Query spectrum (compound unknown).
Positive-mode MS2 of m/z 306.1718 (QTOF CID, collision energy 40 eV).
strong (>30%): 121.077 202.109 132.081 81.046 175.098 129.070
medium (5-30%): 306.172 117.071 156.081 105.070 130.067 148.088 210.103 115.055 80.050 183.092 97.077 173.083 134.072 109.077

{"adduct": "[M+H]+", "precursor_ion": "C18H20N5+", "formula": "C18H19N5", "rdbe": "12", "groups": "benzene ring; pyrazole", "smiles": "n1cc(N2CCc3ccccc3C2)nc(-n2nc(C)cc2C)c1"}
